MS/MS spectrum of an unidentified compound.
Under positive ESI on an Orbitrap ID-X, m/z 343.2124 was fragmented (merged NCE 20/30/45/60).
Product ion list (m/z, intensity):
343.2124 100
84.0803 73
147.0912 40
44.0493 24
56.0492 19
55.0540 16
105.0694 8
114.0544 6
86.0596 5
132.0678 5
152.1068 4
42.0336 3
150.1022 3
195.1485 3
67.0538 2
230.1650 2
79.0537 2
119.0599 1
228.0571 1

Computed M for [M+H]+: 343.2124 - 1.0073 = 342.2051
5 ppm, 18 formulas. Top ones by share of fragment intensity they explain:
C19H26N4O2 -1.3 ppm, 99%
C12H23FN10O +3.2 ppm, 97%
C16H27FN4O3 -4.7 ppm, 99%
Rather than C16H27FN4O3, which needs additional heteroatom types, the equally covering C19H26N4O2 is selected (-1.3 ppm, RDBE 9).
Candidate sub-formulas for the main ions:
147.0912 C9H11N2+, loss of C10H16N2O2
114.0544 C5H8NO2+, loss of C14H19N3
86.0596 C4H8NO+, loss of C15H19N3O
84.0803 C5H10N+, loss of C14H17N3O2; tetrahydropyridinium (piperidine type)
56.0492 C3H6N+, loss of C16H21N3O2
55.0540 C4H7+, loss of C15H20N4O2
44.0493 C2H6N+, loss of C17H21N3O2
Fragments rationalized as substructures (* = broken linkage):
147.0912 *n1c(CC)nc2ccccc21
114.0544 *C(=O)C(C)NC(C)=O
86.0596 *C(C)NC(C)=O
84.0803 *C1CCN(*)CC1
The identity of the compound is CCc1nc2ccccc2n1C1CCN(C(=O)C(C)NC(C)=O)CC1, formula C19H26N4O2.
